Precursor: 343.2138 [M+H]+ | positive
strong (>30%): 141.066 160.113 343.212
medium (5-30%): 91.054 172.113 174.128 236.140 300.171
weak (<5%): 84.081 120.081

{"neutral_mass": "342.2056", "formula": "C19H26N4O2", "fragments": "300.171 C17H22N3O2+, 236.140 C12H18N3O2+, 174.128 C12H16N+, 172.113 C12H14N+, 160.113 C11H14N+, 141.066 C6H9N2O2+, 91.054 C7H7+, 84.081 C5H10N+", "smiles": "CN(CC1CCN(Cc2ccccc2)C1)c1cc(=O)n(C)c(=O)n1C", "instrument": "Bruker timsTOF Pro 2", "collision_energy": "20 eV", "ccs": "175.9"}
